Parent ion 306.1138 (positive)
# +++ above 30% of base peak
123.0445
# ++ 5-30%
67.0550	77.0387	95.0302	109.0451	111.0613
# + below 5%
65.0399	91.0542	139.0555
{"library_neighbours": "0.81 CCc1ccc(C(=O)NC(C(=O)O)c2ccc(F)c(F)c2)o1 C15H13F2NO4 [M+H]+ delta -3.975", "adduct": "[M+H]+", "formula": "C16H16FNO4", "fragments": "123.0445 C7H7O2+, 111.0613 C7H8F+, 109.0451 C7H6F+", "diagnostic_ions": "109.0451 = fluorobenzyl, 91.0542 = benzyl/tropylium, 77.0387 = phenyl", "smiles": "C(=O)(NC(C(=O)O)c1ccc(F)c(C)c1)c1oc(C)cc1C", "instrument": "Bruker timsTOF Pro 2", "collision_energy": "60 eV", "ccs": "244.0"}
